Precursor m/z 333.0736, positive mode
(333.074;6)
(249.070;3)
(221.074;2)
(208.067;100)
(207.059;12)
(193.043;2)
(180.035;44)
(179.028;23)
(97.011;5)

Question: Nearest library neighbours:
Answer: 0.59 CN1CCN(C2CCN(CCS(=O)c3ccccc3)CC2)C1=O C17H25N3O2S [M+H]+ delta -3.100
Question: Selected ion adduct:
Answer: [M+H]+
Question: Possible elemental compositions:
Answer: C18H11F3O3 (+0.9 ppm), C16H13F5S (+1.5 ppm), C13H14F6OS (-1.9 ppm), C8H9F5N6O3 (+2.1 ppm), C16H16N2O2S2 (+3.0 ppm); 50 CHNOPSFCl formulas within 5 ppm
Question: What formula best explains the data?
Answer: C16H16N2O2S2
Question: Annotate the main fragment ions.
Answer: 208.067 C10H12N2OS+; 207.059 C10H11N2OS+; 180.035 C8H8N2OS+; 179.028 C8H7N2OS+; 97.011 C5H5S+
Question: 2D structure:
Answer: CCOc1ccc2c(c1)nc(SCC(=O)c1cccs1)n2C
Question: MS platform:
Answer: Orbitrap ID-X
Question: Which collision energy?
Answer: NCE 45%
